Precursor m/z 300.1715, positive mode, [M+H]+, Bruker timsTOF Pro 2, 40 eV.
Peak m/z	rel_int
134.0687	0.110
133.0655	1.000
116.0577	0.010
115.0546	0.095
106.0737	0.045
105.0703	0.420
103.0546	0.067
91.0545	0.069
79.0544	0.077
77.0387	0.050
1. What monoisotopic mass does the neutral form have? 299.1634
2. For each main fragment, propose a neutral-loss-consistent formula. 133.0655 C9H9O+; 115.0546 C9H7+; 105.0703 C8H9+; 91.0545 C7H7+; 79.0544 C6H7+
3. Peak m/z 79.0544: C6H7+
4. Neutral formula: C17H21N3O2
5. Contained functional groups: amide, benzene ring
6. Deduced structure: CCc1ccccc1C(=O)N1CCCCCC1c1ncon1
